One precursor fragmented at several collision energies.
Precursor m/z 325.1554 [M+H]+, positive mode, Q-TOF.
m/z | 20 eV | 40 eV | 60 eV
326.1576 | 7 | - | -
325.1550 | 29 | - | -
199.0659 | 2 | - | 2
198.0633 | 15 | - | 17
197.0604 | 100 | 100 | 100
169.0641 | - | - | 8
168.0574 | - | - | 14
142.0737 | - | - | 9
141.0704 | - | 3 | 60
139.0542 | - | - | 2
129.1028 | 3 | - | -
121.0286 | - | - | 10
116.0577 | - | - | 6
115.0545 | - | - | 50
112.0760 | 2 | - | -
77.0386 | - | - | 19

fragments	197.0604 C13H9O2+; 168.0574 C12H8O+; 141.0704 C11H9+; 77.0386 C6H5+
formula	C19H20N2O3
smiles	NC(=O)CC1CCN(C(=O)c2ccccc2Oc2ccccc2)C1
